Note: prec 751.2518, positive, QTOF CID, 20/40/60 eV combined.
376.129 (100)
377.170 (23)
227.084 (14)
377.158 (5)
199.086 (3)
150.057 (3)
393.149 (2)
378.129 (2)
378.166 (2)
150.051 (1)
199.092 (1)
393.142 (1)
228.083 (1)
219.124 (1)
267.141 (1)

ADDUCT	[2M+H]+
FORMULA	C21H17N3O4
GROUPS	amide, lactam, benzene ring, pyridine
NAME	1-(1,3-dioxaindan-5-yl)-N-(isoquinolin-5-yl)-5-oxopyrrolidine-3-carboxamide
SMILES	O=C(Nc1cccc2cnccc12)C1CC(=O)N(c2ccc3c(c2)OCO3)C1
